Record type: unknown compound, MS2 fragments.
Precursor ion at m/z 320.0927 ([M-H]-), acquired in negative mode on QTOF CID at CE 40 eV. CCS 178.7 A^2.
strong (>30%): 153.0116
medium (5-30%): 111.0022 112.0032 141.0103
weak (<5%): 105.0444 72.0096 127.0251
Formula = C14H16ClN5O2
Smiles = CC1COC(c2cccc(Cl)c2)CN1C(=O)Cn1cnnn1
